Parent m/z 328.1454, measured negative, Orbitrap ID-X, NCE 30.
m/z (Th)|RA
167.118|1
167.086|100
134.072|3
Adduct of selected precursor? [M-H]-. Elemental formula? C21H19N3O. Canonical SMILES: CC(=NNC(=O)C(c1ccccc1)c1ccccc1)c1ccccn1.
